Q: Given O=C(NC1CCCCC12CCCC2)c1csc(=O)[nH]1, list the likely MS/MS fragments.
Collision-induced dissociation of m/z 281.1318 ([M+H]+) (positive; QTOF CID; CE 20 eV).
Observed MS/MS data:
<mz>81.070 95.086 127.981 137.133 145.008 281.133</mz>
<RelativeIntensity>26 9 25 18 100 10</RelativeIntensity>
CCS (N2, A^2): 165.7
